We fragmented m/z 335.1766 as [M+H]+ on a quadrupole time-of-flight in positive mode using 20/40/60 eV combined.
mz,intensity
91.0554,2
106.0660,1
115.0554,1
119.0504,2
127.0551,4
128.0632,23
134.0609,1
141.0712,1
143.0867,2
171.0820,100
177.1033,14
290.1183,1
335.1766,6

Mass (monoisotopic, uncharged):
334.1681
Molecular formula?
C21H22N2O2
The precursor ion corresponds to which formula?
C21H23N2O2+
Can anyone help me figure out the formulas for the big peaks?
177.1033 C10H13N2O+; 171.0820 C12H11O+; 128.0632 C10H8+; 127.0551 C10H7+
Proposed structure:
Cc1ccc(-c2ccc(CNc3cccc(C(=O)N(C)C)c3)o2)cc1
